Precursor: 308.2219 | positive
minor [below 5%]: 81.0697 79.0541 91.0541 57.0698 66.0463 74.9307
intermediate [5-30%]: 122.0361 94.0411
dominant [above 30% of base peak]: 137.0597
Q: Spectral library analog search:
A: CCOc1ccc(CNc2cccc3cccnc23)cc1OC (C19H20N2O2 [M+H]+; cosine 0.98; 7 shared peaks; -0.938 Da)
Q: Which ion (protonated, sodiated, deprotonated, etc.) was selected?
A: [M+H]+
Q: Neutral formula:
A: C18H29NO3
Q: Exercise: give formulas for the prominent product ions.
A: 137.0597 C8H9O2+; 122.0361 C7H6O2+; 94.0411 C6H6O+
Q: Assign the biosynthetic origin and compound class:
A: Alkaloids / Pseudoalkaloids
Q: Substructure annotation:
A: amide; phenol; methoxy; benzene ring
Q: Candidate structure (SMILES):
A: COc1cc(CNC(=O)CCCCCCC(C)C)ccc1O
Q: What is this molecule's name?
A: Dihydrocapsaicin
Q: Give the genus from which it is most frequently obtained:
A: Capsicum
Q: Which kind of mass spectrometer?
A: Orbitrap ID-X
Q: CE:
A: NCE 60%
